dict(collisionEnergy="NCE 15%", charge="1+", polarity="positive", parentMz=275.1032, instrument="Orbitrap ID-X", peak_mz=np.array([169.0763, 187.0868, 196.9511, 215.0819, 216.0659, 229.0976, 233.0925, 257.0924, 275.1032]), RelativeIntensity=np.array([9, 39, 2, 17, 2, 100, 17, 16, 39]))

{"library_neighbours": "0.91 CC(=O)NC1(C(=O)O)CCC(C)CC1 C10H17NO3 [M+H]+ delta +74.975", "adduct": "[M+H]+", "candidate_formulas": "C8H20Cl2N4O2 (-1.5 ppm), C14H14N2O4 (+2.1 ppm), C15H10N6 (-2.8 ppm), C10H21F2O2PS (-3.2 ppm), C13H19ClO4 (-4.6 ppm); 17 CHNOPSFCl formulas within 5 ppm", "formula": "C14H14N2O4", "precursor_ion": "C14H15N2O4+", "neutral_losses": "C2H2O (ketene) to 233.0925; CH2O2 (formic acid (or H2O + CO)) to 229.0976", "class": "Amino acids, peptides, and analogues", "smiles": "CC(=O)NC(Cc1c[nH]c2ccccc(=O)c12)C(=O)O"}
